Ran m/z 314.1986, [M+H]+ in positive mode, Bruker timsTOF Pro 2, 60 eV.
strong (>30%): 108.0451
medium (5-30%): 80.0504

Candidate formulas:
C17H23N5O (+3.4 ppm), C9H27N7O3S (+5.5 ppm), C14H27N5OS (-7.4 ppm); 15 CHNOPSFCl formulas within 10 ppm
Molecular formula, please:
C17H23N5O
Exercise: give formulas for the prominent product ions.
108.0451 C6H6NO+, 80.0504 C5H6N+
Output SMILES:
Cn1cccc1C(=O)N1CCN(c2cc(C3(C)CC3)n[nH]2)CC1
